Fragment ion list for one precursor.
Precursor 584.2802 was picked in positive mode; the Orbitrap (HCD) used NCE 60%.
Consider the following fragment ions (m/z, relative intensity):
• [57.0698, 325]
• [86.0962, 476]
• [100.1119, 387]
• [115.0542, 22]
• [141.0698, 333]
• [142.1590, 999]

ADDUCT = [M+H]+
NEUTRAL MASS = 583.2732
PRECURSOR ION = C33H44Cl2N3O2+
FRAGMENTS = 142.1590 C9H20N+; 141.0698 C11H9+; 100.1119 C6H14N+; 86.0962 C5H12N+; 57.0698 C4H9+
DIAGNOSTIC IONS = 57.0698 = butyl cation
FORMULA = C33H43Cl2N3O2
RDBE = 13
GROUPS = amide; tertiary amine; benzene ring; piperazine; aryl chloride
SMILES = CC(C)CN(CC(=O)N1CCN(CC(OCc2ccc3ccccc3c2)c2ccc(Cl)cc2Cl)CC1)CC(C)C
